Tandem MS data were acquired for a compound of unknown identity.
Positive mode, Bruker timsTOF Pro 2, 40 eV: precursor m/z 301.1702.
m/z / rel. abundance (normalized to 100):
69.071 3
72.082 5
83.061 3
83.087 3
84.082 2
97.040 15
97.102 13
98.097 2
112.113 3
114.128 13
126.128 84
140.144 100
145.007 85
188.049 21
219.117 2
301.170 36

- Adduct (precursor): [M+H]+
- Based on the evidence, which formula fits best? C13H24N4O2S
- Structure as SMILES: Cn1nccc1S(=O)(=O)NCCN1CCCC(C)(C)C1
